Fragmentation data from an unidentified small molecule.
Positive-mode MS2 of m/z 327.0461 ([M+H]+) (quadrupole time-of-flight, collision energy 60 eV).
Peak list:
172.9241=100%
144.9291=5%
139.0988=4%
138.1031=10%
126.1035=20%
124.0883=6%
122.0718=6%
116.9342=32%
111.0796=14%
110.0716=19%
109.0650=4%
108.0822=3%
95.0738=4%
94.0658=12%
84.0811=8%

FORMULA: C12H15BrN4O2
SMILES: CC(C)c1nnc(CNC(=O)c2ccc(Br)o2)n1C
